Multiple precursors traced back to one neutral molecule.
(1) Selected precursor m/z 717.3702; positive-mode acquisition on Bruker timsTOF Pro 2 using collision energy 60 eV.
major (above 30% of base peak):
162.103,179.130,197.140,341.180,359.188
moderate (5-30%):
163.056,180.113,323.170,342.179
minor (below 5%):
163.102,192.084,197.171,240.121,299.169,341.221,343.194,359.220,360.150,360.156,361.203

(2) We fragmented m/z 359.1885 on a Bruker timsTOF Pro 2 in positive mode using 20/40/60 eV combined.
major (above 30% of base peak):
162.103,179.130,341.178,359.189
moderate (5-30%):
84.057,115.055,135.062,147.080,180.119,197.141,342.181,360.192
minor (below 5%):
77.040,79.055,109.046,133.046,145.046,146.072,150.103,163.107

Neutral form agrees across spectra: 358.1815 from 717.3702 as [2M+H]+; 358.1812 from 359.1885 as [M+H]+.
formula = C19H23FN4O2
fragments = from the [2M+H]+ precursor, 359.188 C19H24FN4O2+, 180.113 C9H14N3O+, 163.056 C10H8FO+
smiles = Cn1cnnc1C1CC(O)C(CNC(=O)CC=Cc2ccccc2F)C1
name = 4-(2-fluorophenyl)-N-{[(1R,2R,4S)-2-hydroxy-4-(4-methyl-4H-1,2,4-triazol-3-yl)cyclopentyl]methyl}but-3-enamide
